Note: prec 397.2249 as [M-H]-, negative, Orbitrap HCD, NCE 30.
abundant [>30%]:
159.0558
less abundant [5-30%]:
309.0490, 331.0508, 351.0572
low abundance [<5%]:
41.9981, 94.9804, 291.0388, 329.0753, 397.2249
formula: C22H30N4O3
rdbe: 10
smiles: CC1(O)CCN(C2CCN(C(=O)CCNC(=O)c3cc4ccccc4[nH]3)CC2)C1
